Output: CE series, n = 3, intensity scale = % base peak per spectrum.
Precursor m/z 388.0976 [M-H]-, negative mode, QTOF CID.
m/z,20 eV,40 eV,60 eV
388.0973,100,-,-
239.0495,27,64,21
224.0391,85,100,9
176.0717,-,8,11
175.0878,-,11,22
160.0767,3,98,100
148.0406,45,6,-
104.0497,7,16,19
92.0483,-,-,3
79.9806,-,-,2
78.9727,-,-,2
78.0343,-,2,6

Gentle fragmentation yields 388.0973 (C18H18N3O5S-) as the main ion, while stronger fragmentation makes 160.0767 (C10H10NO-) the main ion.
Can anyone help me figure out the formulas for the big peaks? 239.0495 C10H11N2O3S-; 224.0391 C10H10NO3S-; 160.0767 C10H10NO-; 148.0406 C8H6NO2-; 104.0497 C7H6N-
Q: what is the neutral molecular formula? C18H19N3O5S
Q: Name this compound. 2-[4-(2-oxopyrrolidin-1-yl)benzenesulfonamido]-3-(pyridin-4-yl)propanoic acid
What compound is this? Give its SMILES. O=C(O)C(Cc1ccncc1)NS(=O)(=O)c1ccc(N2CCCC2=O)cc1
